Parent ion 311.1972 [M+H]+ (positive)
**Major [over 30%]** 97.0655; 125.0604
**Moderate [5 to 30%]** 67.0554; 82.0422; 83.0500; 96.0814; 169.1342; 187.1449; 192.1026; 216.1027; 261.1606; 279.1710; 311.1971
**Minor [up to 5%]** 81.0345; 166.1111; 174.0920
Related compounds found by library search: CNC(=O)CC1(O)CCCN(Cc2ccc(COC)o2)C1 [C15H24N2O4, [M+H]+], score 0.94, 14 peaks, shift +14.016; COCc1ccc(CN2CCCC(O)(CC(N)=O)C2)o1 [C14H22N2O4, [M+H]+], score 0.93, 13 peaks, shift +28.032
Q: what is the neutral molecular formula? C16H26N2O4
Key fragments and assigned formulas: 279.1710 C15H23N2O3+; 216.1027 C13H14NO2+; 187.1449 C9H19N2O2+; 169.1342 C9H17N2O+; 125.0604 C7H9O2+; 97.0655 C6H9O+; 96.0814 C6H10N+; 67.0554 C5H7+
Which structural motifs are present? amide; alcohol; methoxy; tertiary amine; piperidine; furan
Identify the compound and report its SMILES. COCc1ccc(CN2CCCC(O)(CC(=O)N(C)C)C2)o1
Compound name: 2-(3-hydroxy-1-{[5-(methoxymethyl)furan-2-yl]methyl}piperidin-3-yl)-N,N-dimethylacetamide
Which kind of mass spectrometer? Bruker timsTOF Pro 2
Energy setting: stepped 20/40/60 eV
